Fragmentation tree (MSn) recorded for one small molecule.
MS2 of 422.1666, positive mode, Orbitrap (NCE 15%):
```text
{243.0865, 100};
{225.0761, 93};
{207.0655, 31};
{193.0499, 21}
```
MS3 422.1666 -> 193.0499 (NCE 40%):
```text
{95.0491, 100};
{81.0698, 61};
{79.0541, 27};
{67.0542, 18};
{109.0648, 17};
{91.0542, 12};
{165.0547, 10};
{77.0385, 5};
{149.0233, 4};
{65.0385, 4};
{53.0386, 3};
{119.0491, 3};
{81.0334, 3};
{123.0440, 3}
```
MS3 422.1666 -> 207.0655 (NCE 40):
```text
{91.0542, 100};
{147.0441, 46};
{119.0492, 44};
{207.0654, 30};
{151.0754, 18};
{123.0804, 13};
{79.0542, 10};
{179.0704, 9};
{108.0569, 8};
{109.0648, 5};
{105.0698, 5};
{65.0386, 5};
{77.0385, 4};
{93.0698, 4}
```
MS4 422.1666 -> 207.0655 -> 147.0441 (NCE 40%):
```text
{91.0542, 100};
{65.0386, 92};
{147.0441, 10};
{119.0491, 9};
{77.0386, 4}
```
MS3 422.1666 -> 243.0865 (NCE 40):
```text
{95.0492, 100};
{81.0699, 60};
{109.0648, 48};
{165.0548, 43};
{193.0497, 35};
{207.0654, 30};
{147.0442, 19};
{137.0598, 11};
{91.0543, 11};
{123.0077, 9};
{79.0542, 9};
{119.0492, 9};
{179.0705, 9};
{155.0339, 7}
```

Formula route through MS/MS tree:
C17H28NO11+ -(C7H19NO7)-> C10H9O4+
C17H28NO11+ -(C6H17NO7)-> C11H11O4+ -(C2H4O2)-> C9H7O2+
C17H28NO11+ -(C6H13NO5)-> C11H15O6+
Which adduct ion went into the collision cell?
[M+NH4]+
Formula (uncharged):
C17H24O11
Write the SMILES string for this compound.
C1C(=O)C2(O)C(C(=O)OC)=COC(OC3OC(CO)C(O)C(O)C3O)C2C1C
Any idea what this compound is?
Hastatoside
